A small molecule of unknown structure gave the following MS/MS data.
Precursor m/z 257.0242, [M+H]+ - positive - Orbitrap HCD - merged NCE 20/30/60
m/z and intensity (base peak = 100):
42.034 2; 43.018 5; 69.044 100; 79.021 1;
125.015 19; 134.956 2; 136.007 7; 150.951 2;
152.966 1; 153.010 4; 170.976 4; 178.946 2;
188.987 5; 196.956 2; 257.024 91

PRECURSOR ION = C11H11Cl2N2O+
FRAGMENTS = 136.007 C8H5Cl+; 125.015 C7H6Cl+; 69.044 C3H5N2+
FORMULA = C11H10Cl2N2O
GROUPS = alcohol; benzene ring; imidazole; aryl chloride
SMILES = OC(Cn1ccnc1)c1ccc(Cl)cc1Cl
